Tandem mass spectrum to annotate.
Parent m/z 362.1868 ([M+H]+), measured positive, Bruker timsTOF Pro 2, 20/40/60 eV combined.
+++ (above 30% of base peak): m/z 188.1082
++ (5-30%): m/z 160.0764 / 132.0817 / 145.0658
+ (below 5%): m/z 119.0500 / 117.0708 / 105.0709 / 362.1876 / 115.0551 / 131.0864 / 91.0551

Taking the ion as [M+H]+, the neutral mass is 362.1868 - 1.0073 = 361.1795 Da.
Mass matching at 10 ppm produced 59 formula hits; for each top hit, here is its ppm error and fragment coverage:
C22H23N3O2 +1.4 ppm, 100%
C19H24FN3O3 -1.8 ppm, 100%
C12H21F2N9O2 +2.5 ppm, 100%
C20H28NO3P -3.2 ppm, 100%
Fragment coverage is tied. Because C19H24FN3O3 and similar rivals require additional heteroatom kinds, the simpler C22H23N3O2 is chosen (+1.4 ppm; RDBE 13).
Subformula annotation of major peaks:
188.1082 C12H14NO+, loss of C10H10N2O
160.0764 C10H10NO+, loss of C12H14N2O
145.0658 C10H9O+, loss of C12H15N3O
132.0817 C9H10N+, loss of C13H14N2O2
119.0500 C8H7O+, loss of C14H17N3O
117.0708 C9H9+, loss of C13H15N3O2
105.0709 C8H9+, loss of C14H15N3O2
Explained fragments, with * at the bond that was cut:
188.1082 *CN1CCC2(C1)OCc1ccccc12
119.0500 *C1(*)OCc2ccccc21
105.0709 *c1ccc(CC)cc1
Solution: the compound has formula C22H23N3O2 and SMILES CCc1ccc(-c2noc(CN3CCC4(C3)OCc3ccccc34)n2)cc1.
